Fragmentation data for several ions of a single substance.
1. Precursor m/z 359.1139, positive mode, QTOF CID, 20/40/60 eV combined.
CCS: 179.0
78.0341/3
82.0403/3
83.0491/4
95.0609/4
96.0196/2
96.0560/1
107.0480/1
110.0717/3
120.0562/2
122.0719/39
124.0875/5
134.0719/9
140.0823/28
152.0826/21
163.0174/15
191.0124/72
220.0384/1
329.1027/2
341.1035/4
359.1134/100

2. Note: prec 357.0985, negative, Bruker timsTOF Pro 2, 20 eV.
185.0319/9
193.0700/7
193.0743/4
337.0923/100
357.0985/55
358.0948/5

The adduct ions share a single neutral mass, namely 358.1066 from 359.1139 as [M+H]+, 358.1058 from 357.0985 as [M-H]-.
FORMULA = C15H14F4N4O2
FRAGMENTS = from the [M-H]- precursor, 337.0923 C15H12F3N4O2-, 193.0743 C8H9N4O2-
SMILES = O=C(NCC1CCOC1c1ncn[nH]1)c1cc(C(F)(F)F)ccc1F
NAME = 2-fluoro-N-{[(2S,3S)-2-(1H-1,2,4-triazol-5-yl)oxolan-3-yl]methyl}-5-(trifluoromethyl)benzamide
